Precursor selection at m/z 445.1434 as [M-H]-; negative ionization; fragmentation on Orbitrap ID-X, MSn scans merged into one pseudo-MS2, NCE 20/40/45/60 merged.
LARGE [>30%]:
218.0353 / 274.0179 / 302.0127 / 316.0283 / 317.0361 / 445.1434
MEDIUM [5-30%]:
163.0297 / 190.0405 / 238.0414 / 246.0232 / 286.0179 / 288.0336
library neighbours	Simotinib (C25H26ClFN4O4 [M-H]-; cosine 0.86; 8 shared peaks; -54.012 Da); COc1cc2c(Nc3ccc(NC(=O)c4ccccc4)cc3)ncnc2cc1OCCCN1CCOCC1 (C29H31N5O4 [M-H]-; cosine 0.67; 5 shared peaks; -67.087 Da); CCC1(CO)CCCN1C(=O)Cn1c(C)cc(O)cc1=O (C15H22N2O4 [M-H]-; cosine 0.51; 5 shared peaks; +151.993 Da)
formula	C22H24ClFN4O3
rdbe	12
class	Diazanaphthalenes / Benzodiazines
groups	methoxy; tertiary amine; aniline nitrogen; benzene ring; morpholine; pyrimidine; aryl fluoride
name	Gefitinib
smiles	COc1cc2ncnc(Nc3ccc(F)c(Cl)c3)c2cc1OCCCN1CCOCC1
